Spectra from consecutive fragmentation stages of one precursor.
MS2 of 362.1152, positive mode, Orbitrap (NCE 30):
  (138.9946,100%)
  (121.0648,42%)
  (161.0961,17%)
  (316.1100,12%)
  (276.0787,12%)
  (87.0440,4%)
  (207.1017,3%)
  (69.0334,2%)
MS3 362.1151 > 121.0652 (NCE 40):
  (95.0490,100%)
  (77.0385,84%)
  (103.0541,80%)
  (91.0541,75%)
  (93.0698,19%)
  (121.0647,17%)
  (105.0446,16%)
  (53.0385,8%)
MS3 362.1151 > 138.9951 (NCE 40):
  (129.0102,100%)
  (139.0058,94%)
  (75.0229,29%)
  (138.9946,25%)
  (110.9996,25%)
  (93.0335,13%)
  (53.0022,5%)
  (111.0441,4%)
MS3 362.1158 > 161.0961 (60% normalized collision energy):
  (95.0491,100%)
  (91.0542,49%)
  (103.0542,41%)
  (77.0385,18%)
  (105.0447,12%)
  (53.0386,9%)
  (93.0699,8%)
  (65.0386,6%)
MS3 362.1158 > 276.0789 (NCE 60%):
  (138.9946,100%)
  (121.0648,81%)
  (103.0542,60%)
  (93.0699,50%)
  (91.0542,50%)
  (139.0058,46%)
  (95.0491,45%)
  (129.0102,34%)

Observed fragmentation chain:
C19H21ClNO4+ -(C11H12ClNO3)-> C8H9O+
C19H21ClNO4+ -(C12H17NO3)-> C7H4ClO+
C19H21ClNO4+ -(C8H8ClNO3)-> C11H13O+
C19H21ClNO4+ -(C4H6O2)-> C15H15ClNO2+
Q: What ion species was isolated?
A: [M+H]+
Q: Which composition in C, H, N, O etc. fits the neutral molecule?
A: C19H20ClNO4
Q: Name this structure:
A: bezafibrate
Q: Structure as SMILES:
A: CC(C)(Oc1ccc(CCNC(=O)c2ccc(Cl)cc2)cc1)C(=O)O
